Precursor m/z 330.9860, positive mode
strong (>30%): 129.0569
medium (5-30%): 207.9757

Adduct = [M+H]+
Neutral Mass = 329.9786
Formula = C10H11BrN4O2S
Smiles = c1(CNS(C)(=O)=O)cn(-c2ccccc2Br)nn1
Instrument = Orbitrap ID-X
Collision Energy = NCE 30
